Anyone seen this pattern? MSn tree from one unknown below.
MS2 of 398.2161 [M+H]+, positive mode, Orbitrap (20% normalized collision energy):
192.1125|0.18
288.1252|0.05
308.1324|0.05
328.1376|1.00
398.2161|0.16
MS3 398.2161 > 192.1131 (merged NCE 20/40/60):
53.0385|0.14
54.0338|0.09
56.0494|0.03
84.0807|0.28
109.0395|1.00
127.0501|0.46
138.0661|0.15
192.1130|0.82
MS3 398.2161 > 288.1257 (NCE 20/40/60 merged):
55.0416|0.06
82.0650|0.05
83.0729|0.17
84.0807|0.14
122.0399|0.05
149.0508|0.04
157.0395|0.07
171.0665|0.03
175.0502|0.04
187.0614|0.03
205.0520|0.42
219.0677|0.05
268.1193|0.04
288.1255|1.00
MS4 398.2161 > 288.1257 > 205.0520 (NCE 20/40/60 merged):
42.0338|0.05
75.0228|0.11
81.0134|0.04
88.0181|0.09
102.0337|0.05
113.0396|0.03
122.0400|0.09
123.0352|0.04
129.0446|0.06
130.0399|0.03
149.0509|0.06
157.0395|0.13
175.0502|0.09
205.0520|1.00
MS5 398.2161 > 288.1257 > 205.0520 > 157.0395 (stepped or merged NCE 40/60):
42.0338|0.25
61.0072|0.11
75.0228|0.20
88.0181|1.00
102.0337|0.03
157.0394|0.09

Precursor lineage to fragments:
C19H27F3N5O+ -(C9H13F3N2)-> C10H14N3O+
C19H27F3N5O+ -(C5H12F2)-> C14H15FN5O+
formula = C19H26F3N5O
smiles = n1(C2CCCN(C(=O)c3cc(C)nn3C(CC)CC)C2)ccc(C(F)(F)F)n1
